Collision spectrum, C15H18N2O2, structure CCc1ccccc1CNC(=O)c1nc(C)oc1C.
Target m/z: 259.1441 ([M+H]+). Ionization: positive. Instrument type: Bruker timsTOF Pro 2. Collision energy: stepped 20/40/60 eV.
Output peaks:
m/e:
77.040 91.055 93.071 103.055 104.063 115.055 117.071 119.086
norm. int.:
8 37 5 10 11 8 28 100
